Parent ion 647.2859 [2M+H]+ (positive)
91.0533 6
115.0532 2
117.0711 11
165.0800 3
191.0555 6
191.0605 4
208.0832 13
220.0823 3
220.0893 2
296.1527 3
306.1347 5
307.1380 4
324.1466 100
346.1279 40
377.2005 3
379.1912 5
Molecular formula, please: C17H17N5O2
Which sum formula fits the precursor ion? C34H35N10O4+
Total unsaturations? 12
Identify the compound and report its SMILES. O=C(NC1CC1c1ccccc1)c1nc2ncc(CCO)cn2n1
Instrument: Bruker timsTOF Pro 2
Energy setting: 20/40/60 eV combined
Collision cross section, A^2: 250.7
